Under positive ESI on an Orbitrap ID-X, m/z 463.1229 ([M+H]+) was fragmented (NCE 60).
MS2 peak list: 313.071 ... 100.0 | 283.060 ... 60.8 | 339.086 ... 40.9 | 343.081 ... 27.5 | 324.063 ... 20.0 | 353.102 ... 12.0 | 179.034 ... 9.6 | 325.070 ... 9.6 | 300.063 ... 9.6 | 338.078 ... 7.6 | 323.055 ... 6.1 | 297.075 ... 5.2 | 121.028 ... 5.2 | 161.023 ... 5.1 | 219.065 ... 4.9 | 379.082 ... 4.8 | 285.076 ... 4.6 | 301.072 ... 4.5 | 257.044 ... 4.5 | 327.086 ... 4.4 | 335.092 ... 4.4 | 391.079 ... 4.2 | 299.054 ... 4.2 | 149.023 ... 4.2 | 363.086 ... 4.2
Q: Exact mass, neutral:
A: 462.1162
Q: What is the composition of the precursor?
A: C22H23O11+
Q: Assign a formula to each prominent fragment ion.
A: 343.081 C18H15O7+; 339.086 C19H15O6+; 324.063 C18H12O6+; 313.071 C17H13O6+; 283.060 C16H11O5+
Q: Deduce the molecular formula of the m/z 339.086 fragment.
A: C19H15O6+
Q: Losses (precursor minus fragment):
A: C6H12O6 (a hexose) to 283.060
Q: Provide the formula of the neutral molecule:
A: C22H22O11
Q: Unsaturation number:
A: 12
Q: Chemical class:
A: Flavonoids
Q: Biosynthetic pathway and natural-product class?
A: Shikimates and Phenylpropanoids; Flavonoids; Flavones
Q: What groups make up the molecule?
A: phenol; alcohol; methoxy; benzene ring
Q: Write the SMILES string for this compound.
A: COc1cc2oc(-c3ccc(O)c(O)c3)cc(=O)c2c(O)c1C1OC(CO)C(O)C(O)C1O
Q: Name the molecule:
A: Swertiajaponin
Q: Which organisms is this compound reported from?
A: Swertia japonica, Swertia leducii, Knautia montana, Cephalaria leucantha and others
